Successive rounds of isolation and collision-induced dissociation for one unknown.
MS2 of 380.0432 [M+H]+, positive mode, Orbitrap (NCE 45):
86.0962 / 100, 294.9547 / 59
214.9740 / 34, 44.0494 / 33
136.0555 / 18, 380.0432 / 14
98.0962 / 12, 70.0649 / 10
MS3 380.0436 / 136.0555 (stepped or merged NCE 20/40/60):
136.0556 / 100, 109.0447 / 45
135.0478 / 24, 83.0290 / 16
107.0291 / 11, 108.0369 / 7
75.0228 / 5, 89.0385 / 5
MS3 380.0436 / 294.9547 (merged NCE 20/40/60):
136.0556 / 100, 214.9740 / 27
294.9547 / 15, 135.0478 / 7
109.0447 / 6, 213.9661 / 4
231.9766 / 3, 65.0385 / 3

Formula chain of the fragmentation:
C13H20BrFN3O2S+, minus C5H11N gives C8H9BrFN2O2S+
- What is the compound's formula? C13H19BrFN3O2S
- Annotated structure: Brc1cc(S(N)(=O)=O)cc(F)c1N1CCN(CCC)CC1
